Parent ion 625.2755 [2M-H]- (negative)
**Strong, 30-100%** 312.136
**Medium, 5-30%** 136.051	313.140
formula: C17H19N3O3
fragments: 312.136 C17H18N3O3-, 136.051 C6H6N3O-
groups: carboxylic acid; amide; benzene ring
smiles: c1cccc(C(CC)(CNC(=O)c2cnnc(C)c2)C(=O)O)c1
name: 2-{[(6-methylpyridazin-4-yl)formamido]methyl}-2-phenylbutanoic acid
instrument: Bruker timsTOF Pro 2
collision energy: 20 eV
ccs: 244.6
